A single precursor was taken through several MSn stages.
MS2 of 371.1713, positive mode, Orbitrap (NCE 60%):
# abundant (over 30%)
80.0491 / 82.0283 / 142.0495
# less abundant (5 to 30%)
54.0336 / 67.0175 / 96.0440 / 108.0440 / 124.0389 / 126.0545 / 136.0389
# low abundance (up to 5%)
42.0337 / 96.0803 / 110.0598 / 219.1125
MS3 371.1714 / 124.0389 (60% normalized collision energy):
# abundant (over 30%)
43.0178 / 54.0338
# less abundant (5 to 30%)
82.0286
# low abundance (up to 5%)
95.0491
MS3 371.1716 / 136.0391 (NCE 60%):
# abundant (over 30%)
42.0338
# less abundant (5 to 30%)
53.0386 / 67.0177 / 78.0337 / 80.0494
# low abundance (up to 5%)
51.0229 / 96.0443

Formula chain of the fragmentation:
C19H23N4O4+, minus C13H17N3O2 gives C6H6NO2+
C19H23N4O4+, minus C12H17N3O2 gives C7H6NO2+
- Which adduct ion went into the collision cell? [M+H]+
- Elemental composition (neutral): C19H22N4O4
- Resolved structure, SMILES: Cc1nc(C(=O)N2CC3(CCN(C(=O)c4ccn(C)c(=O)c4)C3)C2)c(C)o1
